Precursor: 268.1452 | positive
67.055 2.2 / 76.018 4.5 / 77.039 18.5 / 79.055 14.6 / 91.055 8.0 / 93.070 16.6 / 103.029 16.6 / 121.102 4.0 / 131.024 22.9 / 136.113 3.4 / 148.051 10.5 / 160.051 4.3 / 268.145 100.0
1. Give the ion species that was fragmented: [M+H]+
2. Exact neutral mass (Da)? 267.1372
3. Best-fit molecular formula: C16H17N3O
4. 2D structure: N#Cc1ccncc1C(=O)N1CC2C3CCC(C3)C2C1
5. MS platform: Bruker timsTOF Pro 2
6. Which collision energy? 20/40/60 eV combined
7. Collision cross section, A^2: 160.3
